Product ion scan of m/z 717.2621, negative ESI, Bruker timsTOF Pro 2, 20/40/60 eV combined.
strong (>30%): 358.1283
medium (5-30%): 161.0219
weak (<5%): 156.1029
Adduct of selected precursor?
[2M-H]-
Mass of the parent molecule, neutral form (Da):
359.1344
Composition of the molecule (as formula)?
C17H20F3NO4
Translate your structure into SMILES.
O=C(O)CCC1CCCN(C(=O)COc2cccc(C(F)(F)F)c2)C1
